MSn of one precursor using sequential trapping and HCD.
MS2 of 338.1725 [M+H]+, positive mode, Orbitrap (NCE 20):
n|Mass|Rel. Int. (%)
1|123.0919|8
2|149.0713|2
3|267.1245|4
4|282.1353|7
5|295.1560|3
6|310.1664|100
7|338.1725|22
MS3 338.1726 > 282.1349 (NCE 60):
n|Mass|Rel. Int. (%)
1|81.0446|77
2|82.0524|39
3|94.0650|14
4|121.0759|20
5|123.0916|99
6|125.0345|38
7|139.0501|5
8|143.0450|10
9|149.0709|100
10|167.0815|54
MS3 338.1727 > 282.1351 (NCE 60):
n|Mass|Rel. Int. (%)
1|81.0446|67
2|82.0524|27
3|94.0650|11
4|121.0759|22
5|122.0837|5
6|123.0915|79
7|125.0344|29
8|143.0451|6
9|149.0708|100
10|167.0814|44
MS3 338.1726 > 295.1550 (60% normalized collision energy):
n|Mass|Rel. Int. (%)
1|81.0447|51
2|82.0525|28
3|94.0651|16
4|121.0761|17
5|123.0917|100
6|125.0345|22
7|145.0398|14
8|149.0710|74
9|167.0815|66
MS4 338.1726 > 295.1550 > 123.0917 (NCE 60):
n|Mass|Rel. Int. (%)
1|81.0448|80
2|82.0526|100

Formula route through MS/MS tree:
C17H20N7O+ -(C2H4N2)-> C15H16N5O+
C17H20N7O+ -(C2H4N2)-> C15H16N5O+
1. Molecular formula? C17H19N7O
2. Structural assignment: CCn1nnnc1-c1cccc(NC(=O)c2cnc3n2CCCC3)c1
